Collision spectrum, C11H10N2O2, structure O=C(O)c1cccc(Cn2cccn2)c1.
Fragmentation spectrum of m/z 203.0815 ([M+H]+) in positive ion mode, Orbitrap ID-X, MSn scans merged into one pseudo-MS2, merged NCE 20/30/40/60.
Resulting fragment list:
strong (>30%): 135.0439 [C8H7O2+]
medium (5-30%): 51.0229 65.0385 77.0385 [C6H5+] 79.0541 [C6H7+] 89.0384 [C7H5+] 91.0541 [C7H7+] 95.0490 [C6H7O+] 107.0490 [C7H7O+] 203.0815 [C11H11N2O2+]
weak (<5%): 53.0385 63.0228 105.0446 157.0758 [C10H9N2+]
